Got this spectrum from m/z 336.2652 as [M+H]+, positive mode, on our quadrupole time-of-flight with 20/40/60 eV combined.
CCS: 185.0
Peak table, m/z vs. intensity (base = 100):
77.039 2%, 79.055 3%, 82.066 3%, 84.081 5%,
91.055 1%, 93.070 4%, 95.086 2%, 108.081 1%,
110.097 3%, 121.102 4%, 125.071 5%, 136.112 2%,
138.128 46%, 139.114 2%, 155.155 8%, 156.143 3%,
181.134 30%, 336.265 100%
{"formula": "C19H33N3O2", "smiles": "C=C(C)CN1CCC(NC(=O)NC2CCOC23CCCCC3)CC1", "name": "1-[1-(2-methylprop-2-en-1-yl)piperidin-4-yl]-3-{1-oxaspiro[4.5]decan-4-yl}urea"}
